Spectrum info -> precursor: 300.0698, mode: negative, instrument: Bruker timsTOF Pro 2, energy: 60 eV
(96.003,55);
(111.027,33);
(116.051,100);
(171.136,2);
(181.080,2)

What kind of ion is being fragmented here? [M-H]-. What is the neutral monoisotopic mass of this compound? 301.0773. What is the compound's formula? C16H15NO3S. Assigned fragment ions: 116.051 C8H6N-, 111.027 C6H7S-, 96.003 C5H4S-. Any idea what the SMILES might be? O=C(O)C1CN(C(=O)CCc2ccsc2)c2ccccc21.
